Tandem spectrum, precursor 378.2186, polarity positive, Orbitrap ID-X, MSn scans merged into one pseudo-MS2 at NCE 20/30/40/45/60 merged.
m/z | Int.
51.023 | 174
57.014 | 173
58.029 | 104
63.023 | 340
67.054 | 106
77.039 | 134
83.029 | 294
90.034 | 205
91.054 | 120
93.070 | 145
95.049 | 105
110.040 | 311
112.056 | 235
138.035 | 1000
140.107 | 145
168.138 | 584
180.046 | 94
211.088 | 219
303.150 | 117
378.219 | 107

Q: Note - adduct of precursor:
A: [M+H]+
Q: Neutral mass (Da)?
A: 377.2115
Q: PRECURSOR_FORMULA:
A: C20H29FN3O3+
Q: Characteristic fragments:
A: 77.039 = phenyl
Q: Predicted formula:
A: C20H28FN3O3
Q: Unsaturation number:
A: 8
Q: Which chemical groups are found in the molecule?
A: amide, methoxy, tertiary amine, benzene ring, piperidine, pyrrolidine, aryl fluoride
Q: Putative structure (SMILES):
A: O=C(C)Nc1ccc(C(=O)N(C)C2CC3CCC(C2)N3CCOC)cc1F
